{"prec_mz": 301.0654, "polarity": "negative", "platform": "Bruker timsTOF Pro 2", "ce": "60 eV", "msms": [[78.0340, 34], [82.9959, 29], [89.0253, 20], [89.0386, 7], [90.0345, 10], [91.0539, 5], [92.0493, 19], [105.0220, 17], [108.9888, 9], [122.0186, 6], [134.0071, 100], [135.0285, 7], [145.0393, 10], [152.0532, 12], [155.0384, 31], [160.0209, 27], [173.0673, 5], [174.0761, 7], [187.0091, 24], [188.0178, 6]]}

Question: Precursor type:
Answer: [M-H]-
Question: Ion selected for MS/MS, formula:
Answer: C15H13N2O3S-
Question: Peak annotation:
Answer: 155.0384 C10H5NO-; 152.0532 C8H10NS-; 134.0071 C7H4NS-; 105.0220 C6H3NO-; 92.0493 C6H6N-; 90.0345 C6H4N-; 82.9959 C4H3S-; 78.0340 C5H4N-
Question: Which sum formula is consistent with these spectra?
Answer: C15H14N2O3S
Question: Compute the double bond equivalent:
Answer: 10
Question: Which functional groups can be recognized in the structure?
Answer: carboxylic acid; amide; pyridine; pyrrolidine; thiophene
Question: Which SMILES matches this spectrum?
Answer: O=C(O)c1cccc(C(=O)N2CCCC2c2cccs2)n1
